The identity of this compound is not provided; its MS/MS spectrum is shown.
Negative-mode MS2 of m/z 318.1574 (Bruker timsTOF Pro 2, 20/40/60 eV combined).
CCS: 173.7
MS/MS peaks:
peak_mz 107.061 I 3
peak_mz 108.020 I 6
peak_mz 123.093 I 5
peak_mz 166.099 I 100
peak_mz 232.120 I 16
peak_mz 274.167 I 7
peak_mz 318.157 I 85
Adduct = [M-H]-
Precursor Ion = C15H20N5O3-
Formula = C15H21N5O3
Rdbe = 8
Smiles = CC(C)Cn1cc(C(=O)Nc2ccn(C(C)(C)C(=O)O)n2)cn1
